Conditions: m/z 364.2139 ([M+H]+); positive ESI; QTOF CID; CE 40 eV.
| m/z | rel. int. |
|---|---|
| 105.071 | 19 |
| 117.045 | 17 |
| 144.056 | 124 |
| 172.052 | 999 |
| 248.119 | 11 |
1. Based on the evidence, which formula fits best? C21H25N5O
2. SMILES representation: CC(C)N(C)Cc1ccccc1CNC(=O)c1ccc(-c2ncn[nH]2)cc1
